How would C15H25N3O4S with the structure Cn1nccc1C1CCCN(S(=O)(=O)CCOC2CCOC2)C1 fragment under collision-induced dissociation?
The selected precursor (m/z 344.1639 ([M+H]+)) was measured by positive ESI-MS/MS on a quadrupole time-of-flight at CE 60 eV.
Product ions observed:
small (<5%) | 71.0489 80.0496 82.0652 83.0602 93.0575 133.0766 137.1080 164.1178
medium (5-30%) | 70.0651 94.0656 96.0682 107.0610 108.0813 121.0765 122.0831 123.0919 135.0921 150.1024
large (>30%) | 95.0608 109.0764
Ion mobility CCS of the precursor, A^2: 172.0
